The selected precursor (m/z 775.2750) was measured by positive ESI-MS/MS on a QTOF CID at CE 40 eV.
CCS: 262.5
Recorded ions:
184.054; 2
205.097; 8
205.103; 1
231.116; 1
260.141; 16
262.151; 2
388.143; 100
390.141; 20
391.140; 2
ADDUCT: [2M+H]+
FORMULA: C20H22ClN3O3
PRECURSOR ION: C40H45Cl2N6O6+
GROUPS: amide, lactam, benzene ring, pyridine, aryl chloride
SMILES: CCN(C(=O)C1CC(=O)N(CCOc2ccccc2Cl)C1)c1cccnc1
